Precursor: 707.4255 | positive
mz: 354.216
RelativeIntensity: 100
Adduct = [2M+H]+
Formula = C21H27N3O2
Instrument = Bruker timsTOF Pro 2
Collision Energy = 20 eV
Ccs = 285.9
